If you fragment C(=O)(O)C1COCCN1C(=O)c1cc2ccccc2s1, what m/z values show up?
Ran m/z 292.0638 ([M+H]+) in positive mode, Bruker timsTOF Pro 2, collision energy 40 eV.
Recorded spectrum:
strong (>30%): 161.0060
medium (5-30%): 133.0110 89.0393
CCS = 163.7
